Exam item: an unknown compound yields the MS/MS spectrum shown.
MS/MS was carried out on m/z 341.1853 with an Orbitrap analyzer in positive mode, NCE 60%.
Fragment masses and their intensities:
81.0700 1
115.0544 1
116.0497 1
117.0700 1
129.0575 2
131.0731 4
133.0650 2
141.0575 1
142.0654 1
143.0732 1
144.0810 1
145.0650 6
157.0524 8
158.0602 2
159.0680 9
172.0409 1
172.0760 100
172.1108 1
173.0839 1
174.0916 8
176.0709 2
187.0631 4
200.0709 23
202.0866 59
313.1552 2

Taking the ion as [M+H]+, the neutral mass is 341.1853 - 1.0073 = 340.1780 Da.
Neutral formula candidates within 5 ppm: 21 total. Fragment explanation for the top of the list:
C10H22F2N8O3 -0.8 ppm, 88%
C14H25N6O2P +1.1 ppm, 89%
C20H24N2O3 -2.0 ppm, 99%
C13H21FN8O2 +2.6 ppm, 89%
C13H24N8OS -4.0 ppm, 63%
Preferred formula C20H24N2O3 -- -2.0 ppm, RDBE 10, strongest fragment support.
Working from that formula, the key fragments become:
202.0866 C12H12NO2+, loss of C8H13NO
200.0709 C12H10NO2+, loss of C8H15NO
187.0631 C11H9NO2+, loss of C9H16NO
174.0916 C11H12NO+, loss of C9H13NO2
172.0760 C11H10NO+, loss of C9H15NO2
159.0680 C10H9NO+, loss of C10H16NO2
157.0524 C10H7NO+, loss of C10H18NO2
131.0731 C9H9N+, loss of C11H16NO3
Solution: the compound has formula C20H24N2O3 and SMILES COc1ccc2nc(C)c(C(=O)N3CCOCC4(CCC4)C3)cc2c1.
